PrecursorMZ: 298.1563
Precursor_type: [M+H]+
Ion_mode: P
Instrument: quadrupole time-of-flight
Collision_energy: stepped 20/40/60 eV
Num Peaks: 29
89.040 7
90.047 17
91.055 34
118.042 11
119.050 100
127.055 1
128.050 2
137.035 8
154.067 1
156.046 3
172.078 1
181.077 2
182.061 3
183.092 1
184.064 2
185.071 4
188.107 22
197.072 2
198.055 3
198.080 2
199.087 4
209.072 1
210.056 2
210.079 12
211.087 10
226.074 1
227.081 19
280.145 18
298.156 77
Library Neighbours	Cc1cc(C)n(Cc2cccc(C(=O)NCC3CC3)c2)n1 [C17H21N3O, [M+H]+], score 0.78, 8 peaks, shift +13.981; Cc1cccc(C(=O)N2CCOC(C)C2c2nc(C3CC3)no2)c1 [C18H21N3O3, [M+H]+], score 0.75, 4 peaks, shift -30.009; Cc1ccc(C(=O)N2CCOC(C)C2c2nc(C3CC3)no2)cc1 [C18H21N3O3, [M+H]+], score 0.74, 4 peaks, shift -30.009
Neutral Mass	297.1477
Formula	C17H19N3O2
Smiles	O=C(Nc1cnccc1O)c1cccc(CN2CCCC2)c1
